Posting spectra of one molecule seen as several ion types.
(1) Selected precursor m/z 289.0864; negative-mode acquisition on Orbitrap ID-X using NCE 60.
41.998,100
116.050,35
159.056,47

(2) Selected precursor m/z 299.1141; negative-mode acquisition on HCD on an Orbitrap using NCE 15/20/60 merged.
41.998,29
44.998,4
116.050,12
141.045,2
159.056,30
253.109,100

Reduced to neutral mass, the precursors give 254.1170 from 289.0864 as [M+Cl]-, 254.1159 from 299.1141 as [M+HCOO]-.
Formula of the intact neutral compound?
C14H14N4O
Which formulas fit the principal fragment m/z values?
from the [M+Cl]- precursor, 159.056 C9H7N2O-, 116.050 C8H6N-, 41.998 CNO-
Putative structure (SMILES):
Cc1cc(CNC(=O)c2cc3ccccc3[nH]2)n[nH]1
